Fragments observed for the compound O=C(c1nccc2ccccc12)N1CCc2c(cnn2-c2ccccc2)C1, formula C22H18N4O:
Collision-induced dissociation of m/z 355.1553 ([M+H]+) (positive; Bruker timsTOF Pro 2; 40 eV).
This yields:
**above 30% of base peak** 128.050 [C9H6N+]; 183.093 [C12H11N2+]
**5-30%** 182.085 [C12H10N2+]; 185.072 [C11H9N2O+]; 171.093 [C11H11N2+]; 166.067 [C12H8N+]; 168.070 [C11H8N2+]; 167.073 [C12H9N+]; 146.061
**below 5%** 130.067 [C9H8N+]; 181.077 [C12H9N2+]; 129.071; 143.074
